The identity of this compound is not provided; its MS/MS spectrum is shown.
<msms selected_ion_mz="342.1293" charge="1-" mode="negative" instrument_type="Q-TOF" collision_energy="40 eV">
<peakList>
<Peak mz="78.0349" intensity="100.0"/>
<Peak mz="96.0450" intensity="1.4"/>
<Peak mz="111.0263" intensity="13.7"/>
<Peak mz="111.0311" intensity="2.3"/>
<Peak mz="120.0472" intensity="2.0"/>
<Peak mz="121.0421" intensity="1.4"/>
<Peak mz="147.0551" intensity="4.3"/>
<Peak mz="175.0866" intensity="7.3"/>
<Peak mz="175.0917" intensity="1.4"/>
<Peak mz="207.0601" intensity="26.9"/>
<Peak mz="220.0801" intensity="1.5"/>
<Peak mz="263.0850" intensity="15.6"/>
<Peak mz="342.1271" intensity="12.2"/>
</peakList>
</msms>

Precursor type [M-H]-; M(neutral) = 342.1293 + 1.0073 = 343.1366 Da.
Elemental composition C18H21N3O2S (+3.3 ppm, RDBE 10), picked from 58 formulas within 10 ppm.
Working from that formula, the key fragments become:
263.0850 C13H15N2O2S-, loss of C5H5N
207.0601 C10H11N2OS-, loss of C8H9NO
175.0866 C10H11N2O-, loss of C8H9NOS
147.0551 C8H7N2O-, loss of C10H13NOS
111.0263 C6H7S-, loss of C12H13N3O2
78.0349 C5H4N-, loss of C13H16N2O2S
These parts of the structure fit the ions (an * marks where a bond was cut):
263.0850 *C(=O)NC1CCN(C(=O)c2sccc2CC)CC1
207.0601 *NC1CCN(C(=O)c2sccc2*)CC1
111.0263 *c1sccc1CC
78.0349 *c1cccnc1
The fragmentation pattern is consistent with CCc1ccsc1C(=O)N1CCC(NC(=O)c2cccnc2)CC1, formula C18H21N3O2S.
